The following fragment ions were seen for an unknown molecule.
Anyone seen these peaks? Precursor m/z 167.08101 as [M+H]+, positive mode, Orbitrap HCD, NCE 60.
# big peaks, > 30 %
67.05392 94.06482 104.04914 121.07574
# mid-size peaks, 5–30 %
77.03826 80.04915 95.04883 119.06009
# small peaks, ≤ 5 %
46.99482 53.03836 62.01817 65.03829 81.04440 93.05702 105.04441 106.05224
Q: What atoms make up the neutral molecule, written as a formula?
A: C8H10N2O2
Q: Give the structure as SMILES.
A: C1CCc2[nH]cnc2C1C(=O)O
